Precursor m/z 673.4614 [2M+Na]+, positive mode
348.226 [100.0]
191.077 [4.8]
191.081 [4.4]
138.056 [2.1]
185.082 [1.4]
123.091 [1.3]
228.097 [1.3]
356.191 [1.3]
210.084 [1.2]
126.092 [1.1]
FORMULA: C17H31N3O3
NAME: 1-(1-acetylpiperidin-4-yl)-3-{[1-(4-hydroxybutan-2-yl)cyclobutyl]methyl}urea
SMILES: CC(=O)N1CCC(NC(=O)NCC2(C(C)CCO)CCC2)CC1
INSTRUMENT: Bruker timsTOF Pro 2
COLLISION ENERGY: 60 eV
CCS: 257.7
